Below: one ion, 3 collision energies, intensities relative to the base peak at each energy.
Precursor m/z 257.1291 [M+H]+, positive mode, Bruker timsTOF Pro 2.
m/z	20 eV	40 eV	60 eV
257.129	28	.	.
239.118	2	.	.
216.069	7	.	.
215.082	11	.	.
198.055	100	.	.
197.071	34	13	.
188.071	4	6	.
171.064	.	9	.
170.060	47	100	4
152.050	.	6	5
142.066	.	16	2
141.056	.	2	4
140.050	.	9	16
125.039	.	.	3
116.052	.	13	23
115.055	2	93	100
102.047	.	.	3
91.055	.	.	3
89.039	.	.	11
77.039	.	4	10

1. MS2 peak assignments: 215.082 C12H11N2O2+, 198.055 C12H8NO2+, 197.071 C12H9N2O+, 170.060 C11H8NO+, 142.066 C10H8N+, 140.050 C10H6N+, 77.039 C6H5+
2. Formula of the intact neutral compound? C15H16N2O2
3. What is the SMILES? CC(C)NC(=O)c1ccc(Oc2ccccc2)cn1
